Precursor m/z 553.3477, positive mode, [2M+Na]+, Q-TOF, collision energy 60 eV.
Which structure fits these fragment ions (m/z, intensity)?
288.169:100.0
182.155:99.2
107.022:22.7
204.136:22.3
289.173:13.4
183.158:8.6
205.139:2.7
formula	C14H23N3O2
smiles	Cc1nnc(C2CC(O)CN2CC2CCCCC2)o1
name	(3R,5R)-1-(cyclohexylmethyl)-5-(5-methyl-1,3,4-oxadiazol-2-yl)pyrrolidin-3-ol
